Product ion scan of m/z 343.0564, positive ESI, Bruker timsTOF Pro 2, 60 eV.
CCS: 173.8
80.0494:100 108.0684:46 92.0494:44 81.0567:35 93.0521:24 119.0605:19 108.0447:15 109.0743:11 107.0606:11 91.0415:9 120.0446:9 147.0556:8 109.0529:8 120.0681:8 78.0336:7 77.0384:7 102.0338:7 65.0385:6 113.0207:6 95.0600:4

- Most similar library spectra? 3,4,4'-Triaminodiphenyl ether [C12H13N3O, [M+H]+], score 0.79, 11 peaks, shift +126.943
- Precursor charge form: [M+H]+
- Monoisotopic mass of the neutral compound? 342.0486
- Chemical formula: C14H12F2N2O4S
- Major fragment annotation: 119.0605 C7H7N2+, 108.0684 C6H8N2+, 107.0606 C6H7N2+, 92.0494 C6H6N+, 91.0415 C6H5N+
- Which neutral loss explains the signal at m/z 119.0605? C7H6F2O4S
- Molecular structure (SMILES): O=C(CO)Nc1cccc(NS(=O)(=O)c2ccc(F)c(F)c2)c1
